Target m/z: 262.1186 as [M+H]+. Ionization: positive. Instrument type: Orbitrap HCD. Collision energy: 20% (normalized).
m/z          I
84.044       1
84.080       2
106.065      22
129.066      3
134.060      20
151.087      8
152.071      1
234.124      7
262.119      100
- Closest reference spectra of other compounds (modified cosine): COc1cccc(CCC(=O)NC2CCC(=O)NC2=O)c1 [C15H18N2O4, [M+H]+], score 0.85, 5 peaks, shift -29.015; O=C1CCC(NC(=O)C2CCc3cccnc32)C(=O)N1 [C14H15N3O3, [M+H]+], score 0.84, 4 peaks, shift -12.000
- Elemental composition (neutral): C13H15N3O3
- Enter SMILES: O=C1CCC(NC(=O)CCc2cccnc2)C(=O)N1
